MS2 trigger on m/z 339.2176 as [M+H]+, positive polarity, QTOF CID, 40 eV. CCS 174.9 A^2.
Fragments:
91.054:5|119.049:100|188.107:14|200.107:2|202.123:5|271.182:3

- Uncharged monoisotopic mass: 338.2107
- Give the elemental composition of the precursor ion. C20H27N4O+
- Major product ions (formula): 188.107 C12H14NO+; 119.049 C8H7O+; 91.054 C7H7+
- Propose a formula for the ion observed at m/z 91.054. C7H7+
- Going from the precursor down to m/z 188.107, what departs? C8H13N3
- What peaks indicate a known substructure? 91.054 = benzyl/tropylium
- Chemical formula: C20H26N4O
- Hydrogen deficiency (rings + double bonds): 10
- Which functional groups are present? amide; tertiary amine; benzene ring; piperidine; pyrrolidine; imidazole
- SMILES: O=C(c1cccc(CN2CCCC2)c1)N1CCCC(n2ccnc2)C1
